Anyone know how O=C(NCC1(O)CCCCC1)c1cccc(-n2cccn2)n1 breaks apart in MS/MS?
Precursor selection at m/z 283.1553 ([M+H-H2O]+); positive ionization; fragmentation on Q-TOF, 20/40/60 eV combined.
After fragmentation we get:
mass, RA, Annotation
90.034, 13, C6H4N+
91.054, 2, C7H7+
93.070, 6, C7H9+
95.086, 40, C7H11+
117.046, 40, C7H5N2+
143.049, 3, 
144.057, 76, C8H6N3+
162.067, 9, 
172.051, 38, C9H6N3O+
189.078, 100, C9H9N4O+
190.062, 7, 
283.156, 4, C16H19N4O+
Ion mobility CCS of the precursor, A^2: 174.9
